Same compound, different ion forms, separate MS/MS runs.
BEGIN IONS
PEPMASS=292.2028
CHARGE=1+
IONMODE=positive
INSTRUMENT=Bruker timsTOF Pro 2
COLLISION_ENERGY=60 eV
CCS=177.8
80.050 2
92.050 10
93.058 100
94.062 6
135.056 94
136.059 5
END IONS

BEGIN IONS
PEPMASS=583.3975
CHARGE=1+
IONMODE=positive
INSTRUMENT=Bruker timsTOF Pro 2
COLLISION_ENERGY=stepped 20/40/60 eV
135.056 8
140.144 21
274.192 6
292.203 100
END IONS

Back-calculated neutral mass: 291.1955 from 292.2028 as [M+H]+, 291.1951 from 583.3975 as [2M+H]+.
Anyone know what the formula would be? C16H25N3O2
For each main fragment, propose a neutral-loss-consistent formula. from the [2M+H]+ precursor, 292.203 C16H26N3O2+, 274.192 C16H24N3O+, 140.144 C9H18N+, 135.056 C7H7N2O+
Annotation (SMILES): CC(C)(C)C1CCN(C(=O)NCc2cccnc2)CC1O
